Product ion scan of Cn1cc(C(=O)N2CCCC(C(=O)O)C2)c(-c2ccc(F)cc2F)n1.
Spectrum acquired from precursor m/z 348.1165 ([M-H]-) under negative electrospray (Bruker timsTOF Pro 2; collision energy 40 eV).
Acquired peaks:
mz:
136.021,203.099,215.050,216.058,218.119,227.100,230.098
relative abundance:
5,30,5,100,6,9,5
